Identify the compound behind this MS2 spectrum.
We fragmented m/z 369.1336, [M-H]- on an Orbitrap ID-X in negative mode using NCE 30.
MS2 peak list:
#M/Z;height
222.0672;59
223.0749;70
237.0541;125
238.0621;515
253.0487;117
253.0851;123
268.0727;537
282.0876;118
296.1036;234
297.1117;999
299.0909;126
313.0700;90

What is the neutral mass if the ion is [M-H]-? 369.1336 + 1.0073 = 370.1409 Da.
For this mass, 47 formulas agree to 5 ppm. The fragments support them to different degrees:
C13H26N2O8S -0.3 ppm, 100%
C13H23F5O6 -1.6 ppm, 100%
C21H22O6 -2.1 ppm, 100%
C14H19FN6O5 +2.1 ppm, 97%
Parsimony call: C21H22O6 (-2.1 ppm, RDBE 11) beats C13H23F5O6, which covers the fragments equally but needs more heteroatom kinds.
Subformula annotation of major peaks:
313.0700 C17H13O6-, loss of C4H8
299.0909 C17H15O5-, loss of C4H6O
297.1117 C18H17O4-, loss of C3H4O2
296.1036 C18H16O4-, loss of C3H5O2
282.0876 C17H14O4-, loss of C4H7O2
268.0727 C16H12O4-, loss of C5H9O2
253.0851 C16H13O3-, loss of C5H8O3
Interpreted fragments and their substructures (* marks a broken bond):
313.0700 *Oc1cc2c(C(=O)O)cc3ccc(OC)c(O*)c3c2cc1OC
282.0876 *c1cc2c(C(=O)O)cc3ccc(OC)c(*)c3c2cc1OC
We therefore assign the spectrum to CCOc1cc2c(C(=O)O)cc3ccc(OC)c(OCC)c3c2cc1OC, a compound of formula C21H22O6.
